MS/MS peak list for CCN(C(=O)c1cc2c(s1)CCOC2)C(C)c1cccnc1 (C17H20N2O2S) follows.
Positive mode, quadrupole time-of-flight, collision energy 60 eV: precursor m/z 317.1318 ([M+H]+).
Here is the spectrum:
dominant [above 30% of base peak]: [106.0658 [C7H8N+], 109.0113 [C6H5S+], 137.0060 [C7H5OS+]]
intermediate [5-30%]: [77.0394 [C6H5+], 78.0345 [C5H4N+], 79.0421 [C5H5N+], 80.0502 [C5H6N+], 93.0579 [C6H7N+], 108.0814 [C7H10N+], 111.0270 [C6H7S+], 121.0767 [C7H9N2+], 136.0221 [C7H6NS+], 166.0329 [C8H8NOS+], 167.0167 [C8H7O2S+]]
minor [below 5%]: [65.0392, 79.0549, 91.0550 [C7H7+], 92.0500 [C6H6N+], 104.0502 [C7H6N+]]
